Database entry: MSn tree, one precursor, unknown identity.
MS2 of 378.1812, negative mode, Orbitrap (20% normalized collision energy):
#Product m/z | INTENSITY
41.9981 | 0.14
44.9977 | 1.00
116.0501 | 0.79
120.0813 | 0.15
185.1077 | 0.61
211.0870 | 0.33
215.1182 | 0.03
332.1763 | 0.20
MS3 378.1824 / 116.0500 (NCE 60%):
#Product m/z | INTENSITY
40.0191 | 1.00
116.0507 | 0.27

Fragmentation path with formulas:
C22H24N3O3-, minus C14H18N2O3 gives C8H6N-
1. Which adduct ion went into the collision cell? [M+HCOO]-
2. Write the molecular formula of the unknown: C21H23N3O
3. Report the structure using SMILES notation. CCc1ccc(NC(=O)N2CCCC2C(C#N)c2ccccc2)cc1
